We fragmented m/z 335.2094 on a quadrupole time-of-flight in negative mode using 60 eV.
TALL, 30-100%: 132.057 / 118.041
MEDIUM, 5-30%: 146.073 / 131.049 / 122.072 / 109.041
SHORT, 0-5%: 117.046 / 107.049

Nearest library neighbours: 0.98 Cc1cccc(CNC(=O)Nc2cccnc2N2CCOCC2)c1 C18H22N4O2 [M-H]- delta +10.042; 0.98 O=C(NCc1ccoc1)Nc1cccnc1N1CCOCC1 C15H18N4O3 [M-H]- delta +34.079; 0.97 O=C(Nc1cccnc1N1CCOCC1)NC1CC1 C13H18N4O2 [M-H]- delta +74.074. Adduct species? [M-H]-. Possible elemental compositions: C17H28N4O3 (+1.6 ppm), C15H30F2N4S (+2.2 ppm), C15H33N2O4P (-3.3 ppm), C13H24N10O (+9.6 ppm); 19 CHNOPSFCl formulas within 10 ppm. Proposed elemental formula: C17H28N4O3. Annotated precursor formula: C17H27N4O3-. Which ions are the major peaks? 146.073 C8H8N3-; 132.057 C7H6N3-; 122.072 C6H8N3-; 118.041 C6H4N3-; 109.041 C5H5N2O-. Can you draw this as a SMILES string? CCOCC(NC(=O)Nc1cccnc1N1CCOCC1)C(C)C.
